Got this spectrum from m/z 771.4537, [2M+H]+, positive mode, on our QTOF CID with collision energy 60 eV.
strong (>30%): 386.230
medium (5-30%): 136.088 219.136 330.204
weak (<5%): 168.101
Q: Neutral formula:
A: C19H27N7O2
Q: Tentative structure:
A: C1CC(C(=O)Nc2cnn(Cc3nnc4n3CCCC4)c2)CN(C(=O)CC)C1
